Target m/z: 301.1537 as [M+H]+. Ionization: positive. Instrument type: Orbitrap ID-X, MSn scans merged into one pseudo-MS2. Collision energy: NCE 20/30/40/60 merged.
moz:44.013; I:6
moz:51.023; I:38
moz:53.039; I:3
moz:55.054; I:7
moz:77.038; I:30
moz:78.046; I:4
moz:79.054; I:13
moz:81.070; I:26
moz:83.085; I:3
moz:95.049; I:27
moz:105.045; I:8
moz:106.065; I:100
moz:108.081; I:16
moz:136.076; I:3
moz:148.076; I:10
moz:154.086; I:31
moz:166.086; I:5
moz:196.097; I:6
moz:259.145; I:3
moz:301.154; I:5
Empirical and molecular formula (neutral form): C17H20N2O3. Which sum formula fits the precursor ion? C17H21N2O3+. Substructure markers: 77.038 = phenyl. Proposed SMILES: CC(=O)N(CN1C(=O)C2CCCCC2C1=O)c1ccccc1. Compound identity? N-[(1,3-dioxooctahydro-2H-isoindol-2-yl)methyl]-N-phenylacetamide.
